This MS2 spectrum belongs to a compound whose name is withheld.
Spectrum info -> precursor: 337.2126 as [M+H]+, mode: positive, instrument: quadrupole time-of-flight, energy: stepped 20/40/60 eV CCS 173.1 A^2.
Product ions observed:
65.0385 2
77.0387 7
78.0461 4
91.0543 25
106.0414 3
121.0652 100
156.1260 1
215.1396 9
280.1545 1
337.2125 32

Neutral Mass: 336.2049
Precursor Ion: C18H29N2O4+
Fragments: 215.1396 C10H19N2O3+; 121.0652 C8H9O+; 91.0543 C7H7+; 78.0461 C6H6+; 77.0387 C6H5+
Diagnostic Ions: 91.0543 = benzyl/tropylium, 77.0387 = phenyl
Formula: C18H28N2O4
Rdbe: 6
Groups: amide; alcohol; methoxy; tertiary amine; benzene ring; piperazine
Smiles: COc1cccc(COCC(=O)N2CC(C)N(CCO)C(C)C2)c1
Name: 1-[(3R,5S)-4-(2-hydroxyethyl)-3,5-dimethylpiperazin-1-yl]-2-[(3-methoxyphenyl)methoxy]ethan-1-one
